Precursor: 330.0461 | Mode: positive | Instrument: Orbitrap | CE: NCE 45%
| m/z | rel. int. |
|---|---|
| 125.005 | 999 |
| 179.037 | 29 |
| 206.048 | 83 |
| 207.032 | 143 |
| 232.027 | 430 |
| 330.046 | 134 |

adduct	[M+H]+
formula	C16H12ClN3OS
smiles	Cc1ccc(C(=O)Nc2cnc(-c3cccc(Cl)c3)nc2)s1
name	N-[2-(3-chlorophenyl)pyrimidin-5-yl]-5-methylthiophene-2-carboxamide
